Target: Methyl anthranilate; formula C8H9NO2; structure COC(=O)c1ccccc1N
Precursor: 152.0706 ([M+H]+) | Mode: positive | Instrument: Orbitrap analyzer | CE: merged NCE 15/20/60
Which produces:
(120.0440 100) (C7H6NO+)
(92.0491 42) (C6H6N+)
(65.0382 41)
